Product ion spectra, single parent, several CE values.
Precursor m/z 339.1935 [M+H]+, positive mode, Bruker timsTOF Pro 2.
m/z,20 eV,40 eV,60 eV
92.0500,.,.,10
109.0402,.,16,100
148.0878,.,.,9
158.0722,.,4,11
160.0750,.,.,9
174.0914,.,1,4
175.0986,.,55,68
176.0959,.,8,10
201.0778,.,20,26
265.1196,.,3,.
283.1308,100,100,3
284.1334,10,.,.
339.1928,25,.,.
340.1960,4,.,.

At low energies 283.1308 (C14H15N6O+) dominates the spectrum; 109.0402 (C5H5N2O+) does so at high energies.
fragments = 283.1308 C14H15N6O+; 201.0778 C10H9N4O+; 175.0986 C9H11N4+; 158.0722 C9H8N3+; 109.0402 C5H5N2O+; 92.0500 C6H6N+
formula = C18H22N6O
name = 1-tert-butyl-5-methyl-N-[3-(4-methyl-4H-1,2,4-triazol-3-yl)phenyl]-1H-pyrazole-4-carboxamide
smiles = Cc1c(C(=O)Nc2cccc(-c3nncn3C)c2)cnn1C(C)(C)C
